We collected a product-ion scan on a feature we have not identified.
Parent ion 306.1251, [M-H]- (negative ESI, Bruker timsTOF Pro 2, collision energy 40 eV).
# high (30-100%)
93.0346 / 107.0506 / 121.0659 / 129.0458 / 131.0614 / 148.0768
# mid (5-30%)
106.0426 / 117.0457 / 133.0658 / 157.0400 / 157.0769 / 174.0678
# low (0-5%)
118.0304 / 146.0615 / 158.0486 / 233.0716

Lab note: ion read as [M-H]-, so M = 306.1251 + 1.0073 = 307.1324 Da.
Elemental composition C18H17N3O2 (+1.0 ppm, RDBE 12), picked from 30 formulas within 10 ppm.
Main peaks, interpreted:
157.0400 C9H5N2O-, loss of C9H11NO
148.0768 C9H10NO-, loss of C9H6N2O
131.0614 C8H7N2-, loss of C10H9NO2
129.0458 C8H5N2-, loss of C10H11NO2
121.0659 C8H9O-, loss of C10H7N3O
107.0506 C7H7O-, loss of C11H9N3O
93.0346 C6H5O-, loss of C12H11N3O
Proposed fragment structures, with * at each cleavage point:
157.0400 *C(=O)Cc1c[nH]c2ncccc12
148.0768 *NC1c2ccccc2OC1C
131.0614 *Cc1c[nH]c2ncccc12
129.0458 *Cc1c[nH]c2ncccc12
Record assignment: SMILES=CC1Oc2ccccc2C1NC(=O)Cc1c[nH]c2ncccc12; formula=C18H17N3O2
